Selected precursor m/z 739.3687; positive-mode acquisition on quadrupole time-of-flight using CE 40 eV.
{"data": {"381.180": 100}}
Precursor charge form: [2M+Na]+. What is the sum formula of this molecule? C20H26N2O4. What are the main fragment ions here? 381.180 C20H26N2NaO4+.
